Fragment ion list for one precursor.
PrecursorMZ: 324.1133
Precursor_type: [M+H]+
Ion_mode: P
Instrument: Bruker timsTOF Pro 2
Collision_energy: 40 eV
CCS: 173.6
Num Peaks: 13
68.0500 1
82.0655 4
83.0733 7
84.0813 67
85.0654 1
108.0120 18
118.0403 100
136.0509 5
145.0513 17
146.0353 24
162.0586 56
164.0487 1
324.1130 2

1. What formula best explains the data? C13H17N5O3S
2. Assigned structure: CS(=O)(=O)N1CCCC(NC(=O)c2ccc3nc[nH]c3n2)C1
